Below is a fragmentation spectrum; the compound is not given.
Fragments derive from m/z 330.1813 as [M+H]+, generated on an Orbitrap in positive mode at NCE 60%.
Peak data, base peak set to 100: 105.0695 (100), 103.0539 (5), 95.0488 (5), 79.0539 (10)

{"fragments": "105.0695 C8H9+, 103.0539 C8H7+, 95.0488 C6H7O+, 79.0539 C6H7+", "formula": "C18H23N3O3", "smiles": "n1(CC2CC(O)C(NCc3ccccc3C)C2)cc(C(=O)O)cn1"}
